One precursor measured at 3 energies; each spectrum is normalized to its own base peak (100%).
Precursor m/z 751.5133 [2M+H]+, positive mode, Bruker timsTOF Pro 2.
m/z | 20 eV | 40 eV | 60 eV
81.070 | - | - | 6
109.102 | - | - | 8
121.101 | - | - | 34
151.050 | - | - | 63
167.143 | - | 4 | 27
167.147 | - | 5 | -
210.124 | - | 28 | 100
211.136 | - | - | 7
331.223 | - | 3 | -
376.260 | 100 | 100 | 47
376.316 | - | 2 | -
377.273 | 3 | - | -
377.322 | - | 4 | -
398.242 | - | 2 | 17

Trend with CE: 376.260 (C21H34N3O3+) dominant early, 210.124 (C10H16N3O2+) dominant late.
1. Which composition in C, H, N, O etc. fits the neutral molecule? C21H33N3O3
2. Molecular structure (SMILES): CCCN(C(=O)c1cn2c(n1)COCC2)C1CC(OCC)C12CCCCC2
3. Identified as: N-{3-ethoxyspiro[3.5]nonan-1-yl}-N-propyl-5H,6H,8H-imidazo[2,1-c][1,4]oxazine-2-carboxamide
